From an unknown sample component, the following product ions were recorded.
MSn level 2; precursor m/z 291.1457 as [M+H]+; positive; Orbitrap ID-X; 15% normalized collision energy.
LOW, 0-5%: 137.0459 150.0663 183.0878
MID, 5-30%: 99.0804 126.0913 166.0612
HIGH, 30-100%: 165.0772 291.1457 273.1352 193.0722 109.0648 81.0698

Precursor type [M+H]+; M(neutral) = 291.1457 - 1.0073 = 290.1384 Da.
Tolerance 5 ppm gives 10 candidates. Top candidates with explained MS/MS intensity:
C14H18N4O3 +1.8 ppm, 100%
C11H19FN4O4 -2.1 ppm, 49%
C14H26O2S2 +3.5 ppm, 91%
C12H23N2O4P -3.9 ppm, 48%
C9H19ClN8O +4.8 ppm, 52%
Fragment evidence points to C14H18N4O3; deviation +1.8 ppm, 8 rings plus double bonds.
The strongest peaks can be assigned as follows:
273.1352 C14H17N4O2+, loss of water (H2O)
193.0722 C8H9N4O2+, loss of C6H10O
165.0772 C7H9N4O+, loss of C7H10O2
99.0804 C6H11O+, loss of C8H8N4O2
81.0698 C6H9+, loss of C8H10N4O3
Which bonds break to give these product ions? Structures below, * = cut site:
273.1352 *C1(c2nc(-c3cnc(OCC)cn3)no2)CCCCC1
193.0722 *c1nc(-c2cnc(OCC)cn2)no1
99.0804 *C1(O)CCCCC1
81.0698 *C1(*)CCCCC1
So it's C1CCC(O)(c2nc(-c3cnc(OCC)cn3)no2)CC1, which fits C14H18N4O3.
